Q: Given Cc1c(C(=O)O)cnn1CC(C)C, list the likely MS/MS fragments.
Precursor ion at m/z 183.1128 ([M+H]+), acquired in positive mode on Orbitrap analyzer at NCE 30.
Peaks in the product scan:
• 41.0386 : 8
• 57.0697 : 79
• 83.0602 : 23
• 109.0395 : 6
• 127.0501 : 100
• 183.1129 : 11
